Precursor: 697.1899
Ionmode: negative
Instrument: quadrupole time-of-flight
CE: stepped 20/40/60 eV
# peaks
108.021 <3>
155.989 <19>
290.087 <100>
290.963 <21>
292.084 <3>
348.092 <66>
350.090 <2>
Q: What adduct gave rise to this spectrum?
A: [2M-H]-
Q: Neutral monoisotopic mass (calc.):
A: 349.0984
Q: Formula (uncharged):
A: C17H19NO5S
Q: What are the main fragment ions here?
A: 348.092 C17H18NO5S-, 290.087 C15H16NO3S-, 155.989 C6H4O3S-
Q: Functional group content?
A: carboxylic acid, aniline nitrogen, sulfonamide, benzene ring
Q: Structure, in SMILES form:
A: CCc1ccccc1N(C)S(=O)(=O)c1ccc(OCC(=O)O)cc1
